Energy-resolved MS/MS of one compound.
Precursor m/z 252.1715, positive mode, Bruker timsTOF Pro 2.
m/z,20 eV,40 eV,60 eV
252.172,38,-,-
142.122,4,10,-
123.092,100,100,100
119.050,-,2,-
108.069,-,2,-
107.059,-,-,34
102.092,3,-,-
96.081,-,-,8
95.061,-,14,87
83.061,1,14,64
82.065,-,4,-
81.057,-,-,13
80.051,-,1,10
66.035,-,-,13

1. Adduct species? [M+H]+
2. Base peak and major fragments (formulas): 142.122 C8H16NO+; 123.092 C7H11N2+; 107.059 C6H7N2+; 83.061 C4H7N2+; 81.057 C5H7N+; 66.035 C4H4N+
3. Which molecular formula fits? C13H21N3O2
4. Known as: 1-(3-ethyl-3-hydroxyazetidin-1-yl)-2-methyl-2-(1-methyl-1H-pyrazol-4-yl)propan-1-one
5. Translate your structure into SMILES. CCC1(O)CN(C(=O)C(C)(C)c2cnn(C)c2)C1
